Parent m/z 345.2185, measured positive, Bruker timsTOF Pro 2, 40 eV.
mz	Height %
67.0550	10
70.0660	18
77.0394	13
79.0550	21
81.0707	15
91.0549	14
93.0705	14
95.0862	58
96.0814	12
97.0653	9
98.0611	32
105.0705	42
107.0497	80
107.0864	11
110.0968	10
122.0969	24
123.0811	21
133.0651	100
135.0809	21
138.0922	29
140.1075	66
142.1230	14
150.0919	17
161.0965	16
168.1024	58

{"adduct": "[M+H]+", "neutral_mass": "344.2100", "formula": "C20H28N2O3", "rdbe": "8", "groups": "urea, benzene ring, pyrrolidine", "name": "N-[(1R,2S)-2-(4-ethoxyphenyl)cyclopropyl]-3-(oxolan-3-yl)pyrrolidine-1-carboxamide", "smiles": "C1(c2ccc(OCC)cc2)CC1NC(=O)N1CCC(C2CCOC2)C1"}
